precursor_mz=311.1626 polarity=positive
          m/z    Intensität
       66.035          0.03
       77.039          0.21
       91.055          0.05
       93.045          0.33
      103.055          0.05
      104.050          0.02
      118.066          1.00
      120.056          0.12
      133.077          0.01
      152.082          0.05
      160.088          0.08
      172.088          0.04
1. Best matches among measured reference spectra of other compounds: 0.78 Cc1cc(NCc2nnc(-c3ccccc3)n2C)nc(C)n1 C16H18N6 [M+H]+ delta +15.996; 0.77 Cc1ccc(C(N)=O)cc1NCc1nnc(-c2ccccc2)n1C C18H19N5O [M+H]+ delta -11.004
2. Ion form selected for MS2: [M+H]+
3. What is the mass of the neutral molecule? 310.1542
4. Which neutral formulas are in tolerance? C13H27FN2OS2 (+1.4 ppm), C16H18N6O (+3.6 ppm), C15H28ClFOS (+6.4 ppm); 31 CHNOPSFCl formulas within 10 ppm
5. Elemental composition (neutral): C16H18N6O
6. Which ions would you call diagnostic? 77.039 = phenyl
7. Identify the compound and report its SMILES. COCc1nccc(NCc2nnc(-c3ccccc3)n2C)n1
8. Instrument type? Bruker timsTOF Pro 2
9. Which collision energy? 60 eV
10. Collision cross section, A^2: 184.4
